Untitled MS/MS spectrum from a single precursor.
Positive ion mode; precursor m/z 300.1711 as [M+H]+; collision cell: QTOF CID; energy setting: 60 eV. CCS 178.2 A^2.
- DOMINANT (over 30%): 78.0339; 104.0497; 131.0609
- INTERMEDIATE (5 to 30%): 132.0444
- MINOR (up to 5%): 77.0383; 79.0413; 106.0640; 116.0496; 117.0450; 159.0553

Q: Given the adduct [M+H]+, what is the neutral mass? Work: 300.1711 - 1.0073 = 299.1638 Da.
At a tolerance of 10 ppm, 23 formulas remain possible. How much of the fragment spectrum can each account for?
C10H21N9S -0.8 ppm, 94%
C17H21N3O2 +1.5 ppm, 99%
C12H22ClN7 +4.4 ppm, 64%
C10H18FN9O +6.6 ppm, 98%
C15H20F3N3 +9.7 ppm, 94%
Candidate C17H21N3O2 preferred (+1.5 ppm, RDBE 9); candidates such as C10H18FN9O achieve the same coverage only with more heteroatom kinds.
Key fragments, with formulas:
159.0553 C9H7N2O+, loss of C8H15NO
132.0444 C8H6NO+, loss of C9H16N2O
131.0609 C8H7N2+, loss of C9H15NO2
104.0497 C7H6N+, loss of C10H16N2O2
78.0339 C5H4N+, loss of C12H18N2O2
77.0383 C6H5+, loss of C11H17N3O2
These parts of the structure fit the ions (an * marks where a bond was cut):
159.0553 *C(=O)Cc1cnn2ccccc12
131.0609 *Cc1cnn2ccccc12
Record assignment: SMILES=CC1CN(C(=O)Cc2cnn3ccccc23)CC(C2CC2)O1; formula=C17H21N3O2
Isomeric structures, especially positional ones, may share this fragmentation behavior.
